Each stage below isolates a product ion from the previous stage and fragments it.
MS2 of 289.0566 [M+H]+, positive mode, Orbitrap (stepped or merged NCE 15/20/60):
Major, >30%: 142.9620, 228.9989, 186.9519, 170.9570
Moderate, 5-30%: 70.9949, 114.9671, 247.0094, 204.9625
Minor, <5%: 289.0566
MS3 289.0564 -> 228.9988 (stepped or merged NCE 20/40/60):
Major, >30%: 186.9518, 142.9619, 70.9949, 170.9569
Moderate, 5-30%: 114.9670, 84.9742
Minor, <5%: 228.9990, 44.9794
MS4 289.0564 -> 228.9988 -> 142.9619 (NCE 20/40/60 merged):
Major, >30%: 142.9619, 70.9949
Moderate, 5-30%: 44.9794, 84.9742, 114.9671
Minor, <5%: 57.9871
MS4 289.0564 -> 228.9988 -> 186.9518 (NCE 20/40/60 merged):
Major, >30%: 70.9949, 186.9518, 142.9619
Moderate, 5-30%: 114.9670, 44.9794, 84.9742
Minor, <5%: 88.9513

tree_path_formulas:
C12H17O4S2+ -(C3H8O)-> C9H9O3S2+ -(C4H6O2)-> C5H3OS2+
C12H17O4S2+ -(C3H8O)-> C9H9O3S2+ -(C3H6)-> C6H3O3S2+
Top-ranked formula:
C12H16O4S2
Assign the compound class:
Organic acids and derivatives > Carboxylic acids and derivatives > Dicarboxylic acids and derivatives
Predicted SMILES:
CC(C)OC(=O)C(C(=O)OC(C)C)=C1SC=CS1
Any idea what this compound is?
malotilate
